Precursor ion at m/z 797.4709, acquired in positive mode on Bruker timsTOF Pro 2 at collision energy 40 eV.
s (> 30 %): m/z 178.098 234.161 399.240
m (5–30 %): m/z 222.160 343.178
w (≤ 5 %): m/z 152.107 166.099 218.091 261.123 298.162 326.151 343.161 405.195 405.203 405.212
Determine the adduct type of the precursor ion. [2M+H]+. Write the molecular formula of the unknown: C22H30N4O3. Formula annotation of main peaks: 399.240 C22H31N4O3+, 343.178 C18H23N4O3+, 234.161 C13H20N3O+, 222.160 C12H20N3O+, 178.098 C9H12N3O+. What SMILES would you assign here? O=C(COc1ccccc1C)NCC1CC(=O)N(C(C)(C)C)C1c1cnn(C)c1.
